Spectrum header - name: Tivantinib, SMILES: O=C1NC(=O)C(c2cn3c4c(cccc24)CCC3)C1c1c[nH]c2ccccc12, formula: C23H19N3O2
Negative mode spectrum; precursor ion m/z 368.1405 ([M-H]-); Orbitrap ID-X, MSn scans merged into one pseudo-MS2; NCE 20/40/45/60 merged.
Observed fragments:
peak(41.998, 21)[CNO-] peak(116.050, 24)[C8H6N-] peak(155.037, 6)[C10H5NO-] peak(268.099, 3)[C19H12N2-] peak(269.107, 3)[C19H13N2-] peak(297.138, 20)[C21H17N2-] peak(325.133, 4)[C22H17N2O-] peak(368.139, 100)[C23H18N3O2-]
